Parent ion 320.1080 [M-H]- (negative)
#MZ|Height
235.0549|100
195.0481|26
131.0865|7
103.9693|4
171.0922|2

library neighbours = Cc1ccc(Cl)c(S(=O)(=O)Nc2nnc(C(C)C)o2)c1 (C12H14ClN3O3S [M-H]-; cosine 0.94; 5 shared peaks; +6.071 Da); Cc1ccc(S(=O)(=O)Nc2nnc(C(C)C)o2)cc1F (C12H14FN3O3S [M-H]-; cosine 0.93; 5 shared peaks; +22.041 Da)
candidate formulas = C15H19N3O3S (+1.8 ppm), C14H21ClFNO4 (+3.0 ppm), C14H22Cl2FN3 (-6.9 ppm), C12H21Cl2N5O (+9.2 ppm), C10H17F2N7OS (-9.5 ppm); 51 CHNOPSFCl formulas within 10 ppm
formula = C15H19N3O3S
fragments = 195.0481 C10H11O2S-; 131.0865 C10H11-
groups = sulfonamide, benzene ring
smiles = c1(NS(=O)(=O)c2ccc3c(c2)CCCC3)nnc(C(C)C)o1
instrument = Bruker timsTOF Pro 2
collision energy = 40 eV
ccs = 180.6
